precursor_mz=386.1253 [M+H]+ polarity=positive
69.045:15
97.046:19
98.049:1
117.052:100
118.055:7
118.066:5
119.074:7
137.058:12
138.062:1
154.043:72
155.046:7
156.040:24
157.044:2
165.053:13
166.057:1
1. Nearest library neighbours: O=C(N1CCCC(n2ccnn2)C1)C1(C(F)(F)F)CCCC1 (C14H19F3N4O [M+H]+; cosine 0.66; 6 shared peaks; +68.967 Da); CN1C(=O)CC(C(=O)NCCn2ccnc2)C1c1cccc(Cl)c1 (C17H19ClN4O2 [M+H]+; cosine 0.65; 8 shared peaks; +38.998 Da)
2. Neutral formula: C18H19ClF3N3O
3. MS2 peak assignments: 165.053 C7H8F3O+, 137.058 C6H8F3+, 117.052 C6H7F2+, 69.045 C3H5N2+
4. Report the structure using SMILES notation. O=C(NCC(c1ccc(Cl)cc1)n1ccnc1)C1CCCC1C(F)(F)F
5. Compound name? rac-(1R,2R)-N-[2-(4-chlorophenyl)-2-(1H-imidazol-1-yl)ethyl]-2-(trifluoromethyl)cyclopentane-1-carboxamide
6. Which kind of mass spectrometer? Bruker timsTOF Pro 2
7. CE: 40 eV
8. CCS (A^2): 187.7
